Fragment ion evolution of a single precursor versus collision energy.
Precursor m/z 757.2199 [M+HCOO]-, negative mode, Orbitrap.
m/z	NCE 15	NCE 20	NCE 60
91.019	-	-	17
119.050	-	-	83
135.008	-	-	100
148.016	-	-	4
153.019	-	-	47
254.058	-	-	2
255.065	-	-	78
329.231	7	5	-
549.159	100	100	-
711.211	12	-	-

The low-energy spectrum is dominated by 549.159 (C26H29O13-), the high-energy spectrum by 135.008 (C7H3O3-).
{"formula": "C32H40O18", "class": "Phenylpropanoids and polyketides > Flavonoids > Flavonoid glycosides", "np_class": "Shikimates and Phenylpropanoids; Flavonoids; Flavanones", "smiles": "O=C1CC(c2ccc(OC3OC(CO)C(O)C(O)C3OC3OCC(O)(CO)C3O)cc2)Oc2cc(OC3OC(CO)C(O)C(O)C3O)ccc21", "name": "Glucoquiritin apioside", "reported_from": "Glycyrrhiza uralensis, Glycyrrhiza inflata"}
